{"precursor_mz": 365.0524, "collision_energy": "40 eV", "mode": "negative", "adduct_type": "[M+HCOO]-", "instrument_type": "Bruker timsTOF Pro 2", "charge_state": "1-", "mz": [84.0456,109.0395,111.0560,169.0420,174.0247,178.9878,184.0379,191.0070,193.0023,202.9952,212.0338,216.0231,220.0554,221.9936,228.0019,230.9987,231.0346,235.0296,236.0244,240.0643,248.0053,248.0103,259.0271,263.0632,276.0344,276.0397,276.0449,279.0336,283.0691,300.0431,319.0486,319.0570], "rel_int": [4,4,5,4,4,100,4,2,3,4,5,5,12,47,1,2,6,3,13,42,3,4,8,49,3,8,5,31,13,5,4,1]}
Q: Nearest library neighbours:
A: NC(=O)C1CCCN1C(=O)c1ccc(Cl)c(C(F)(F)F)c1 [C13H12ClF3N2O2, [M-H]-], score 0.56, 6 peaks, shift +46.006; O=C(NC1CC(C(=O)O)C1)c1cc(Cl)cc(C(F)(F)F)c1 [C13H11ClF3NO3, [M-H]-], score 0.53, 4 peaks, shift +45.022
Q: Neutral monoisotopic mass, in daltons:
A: 320.0539
Q: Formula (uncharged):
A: C13H12ClF3N2O2
Q: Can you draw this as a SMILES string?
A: NC(=O)C1CCN(C(=O)c2cc(Cl)cc(C(F)(F)F)c2)C1
Q: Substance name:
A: 1-[3-chloro-5-(trifluoromethyl)benzoyl]pyrrolidine-3-carboxamide
